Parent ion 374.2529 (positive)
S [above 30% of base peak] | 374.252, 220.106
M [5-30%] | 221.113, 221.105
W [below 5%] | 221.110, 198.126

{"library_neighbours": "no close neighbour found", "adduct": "[M+Na]+", "formula": "C18H33N5O2", "smiles": "CNC(=O)CN1CCC(NC(=O)N2CCCC(N3CCCC3)C2)CC1", "name": "N-{1-[(methylcarbamoyl)methyl]piperidin-4-yl}-3-(pyrrolidin-1-yl)piperidine-1-carboxamide", "instrument": "Bruker timsTOF Pro 2", "collision_energy": "20 eV", "ccs": "193.7"}
